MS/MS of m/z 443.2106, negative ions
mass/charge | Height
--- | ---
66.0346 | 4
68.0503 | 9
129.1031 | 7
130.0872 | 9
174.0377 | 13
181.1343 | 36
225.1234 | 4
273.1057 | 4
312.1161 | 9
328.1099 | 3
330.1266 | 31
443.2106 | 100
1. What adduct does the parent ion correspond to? [M-H]-
2. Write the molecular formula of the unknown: C23H32N4O3S
3. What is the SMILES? Cc1ncsc1-c1ccc(C(C)NC(=O)C2CC(O)CN2C(=O)C(N)C(C)(C)C)cc1
4. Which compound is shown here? E3 ligase Ligand 1A
5. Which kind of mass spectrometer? Orbitrap ID-X, MSn scans merged into one pseudo-MS2
6. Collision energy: NCE 20/40/45/60 merged
